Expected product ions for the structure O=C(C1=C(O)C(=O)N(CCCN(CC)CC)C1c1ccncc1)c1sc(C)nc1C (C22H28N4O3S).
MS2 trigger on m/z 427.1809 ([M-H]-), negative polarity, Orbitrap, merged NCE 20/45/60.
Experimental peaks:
(70.995 : 0.26)
(131.037 : 0.29)
(160.021 : 0.26)
(164.016 : 0.79)
(174.037 : 0.31)
(209.071 : 0.22)
(243.058 : 0.19)
(427.179 : 1.00) (C22H27N4O3S-)
